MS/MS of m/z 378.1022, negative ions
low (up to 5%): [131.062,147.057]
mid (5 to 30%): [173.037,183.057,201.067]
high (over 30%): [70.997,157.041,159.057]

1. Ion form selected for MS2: [M-H]-
2. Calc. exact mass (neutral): 379.1103
3. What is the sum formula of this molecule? C19H17N5O2S
4. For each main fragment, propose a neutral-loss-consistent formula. 201.067 C11H9N2O2-, 183.057 C11H7N2O-, 173.037 C9H5N2O2-, 159.057 C9H7N2O-, 157.041 C9H5N2O-, 147.057 C8H7N2O-
5. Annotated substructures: amide, lactam, benzene ring, thiazole, pyrimidine
6. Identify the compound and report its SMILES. Cc1nc(-c2ncccn2)sc1C(=O)Nc1ccc2c(c1)CCCC(=O)N2
7. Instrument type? Bruker timsTOF Pro 2
8. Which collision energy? 60 eV
9. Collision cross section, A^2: 201.5
